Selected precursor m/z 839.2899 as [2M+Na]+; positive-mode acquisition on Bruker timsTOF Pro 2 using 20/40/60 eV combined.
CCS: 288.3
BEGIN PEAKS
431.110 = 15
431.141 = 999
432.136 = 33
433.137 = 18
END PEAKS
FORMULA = C23H24N2O3S
PRECURSOR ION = C46H48N4NaO6S2+
